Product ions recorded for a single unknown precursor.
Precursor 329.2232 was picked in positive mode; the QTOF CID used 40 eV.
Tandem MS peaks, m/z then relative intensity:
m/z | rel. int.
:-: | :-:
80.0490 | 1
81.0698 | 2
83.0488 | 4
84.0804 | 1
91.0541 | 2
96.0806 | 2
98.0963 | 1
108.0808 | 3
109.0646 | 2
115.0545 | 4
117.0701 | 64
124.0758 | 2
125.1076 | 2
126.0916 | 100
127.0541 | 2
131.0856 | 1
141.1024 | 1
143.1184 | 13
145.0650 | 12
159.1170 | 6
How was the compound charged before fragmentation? [M+H]+
Best-fit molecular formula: C20H28N2O2
From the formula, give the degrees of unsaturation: 8
Putative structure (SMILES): C(C=Cc1ccc(C(C)C)cc1)C(=O)N1CCCC(CC(N)=O)C1
